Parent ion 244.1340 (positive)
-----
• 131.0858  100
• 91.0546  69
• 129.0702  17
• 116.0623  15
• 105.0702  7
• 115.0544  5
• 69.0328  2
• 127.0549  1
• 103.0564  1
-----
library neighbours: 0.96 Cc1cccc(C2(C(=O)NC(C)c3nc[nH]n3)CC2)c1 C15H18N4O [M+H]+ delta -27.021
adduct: [M+H-CH3OH]+
formula: C16H21NO3
fragments: 131.0858 C10H11+; 129.0702 C10H9+; 91.0546 C7H7+
groups: ester; amide; methoxy; benzene ring
name: methyl 3-{[1-(2-methylphenyl)cyclopropyl]formamido}butanoate
smiles: COC(=O)CC(C)NC(=O)C1(c2ccccc2C)CC1
instrument: Bruker timsTOF Pro 2
collision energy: 40 eV
ccs: 153.5
